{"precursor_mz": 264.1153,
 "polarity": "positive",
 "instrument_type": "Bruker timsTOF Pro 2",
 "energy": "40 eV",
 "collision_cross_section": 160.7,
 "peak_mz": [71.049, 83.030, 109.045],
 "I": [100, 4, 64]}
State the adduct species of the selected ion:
[M+H]+
Monoisotopic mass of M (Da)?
263.1070
Empirical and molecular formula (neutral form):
C13H14FN3O2
Substructure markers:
109.045 = fluorobenzyl
Q: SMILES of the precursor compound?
Fc1cccc(CNc2nnc(C3CCCO3)o2)c1
